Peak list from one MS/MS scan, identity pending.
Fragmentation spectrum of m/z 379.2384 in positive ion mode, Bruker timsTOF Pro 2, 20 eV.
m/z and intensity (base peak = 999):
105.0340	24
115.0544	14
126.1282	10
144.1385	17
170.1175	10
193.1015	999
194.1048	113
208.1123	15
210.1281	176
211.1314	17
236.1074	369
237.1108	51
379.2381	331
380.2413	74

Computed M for [M+H]+: 379.2384 - 1.0073 = 378.2311
10 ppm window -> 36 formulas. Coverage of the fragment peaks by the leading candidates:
C15H32FN6O2P +0.8 ppm, 30%
C24H30N2O2 +1.0 ppm, 92%
C14H28F2N8O2 +2.1 ppm, 91%
C20H26N8 +8.1 ppm, 64%
C29H30 -9.6 ppm, 54%
Top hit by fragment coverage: C24H30N2O2 [+1.0 ppm, RDBE 11]
Assign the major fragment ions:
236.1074 C16H14NO+, loss of C8H17NO
210.1281 C15H16N+, loss of C9H15NO2
193.1015 C15H13+, loss of C9H18N2O2
Fragment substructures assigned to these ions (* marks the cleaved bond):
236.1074 *C(=O)N1Cc2ccccc2CC1c1ccccc1
210.1281 *N1Cc2ccccc2CC1c1ccccc1
193.1015 *Cc1ccccc1CC(*)c1ccccc1
In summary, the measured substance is CC1CC(CCNC(=O)N2Cc3ccccc3CC2c2ccccc2)CCO1, of composition C24H30N2O2.
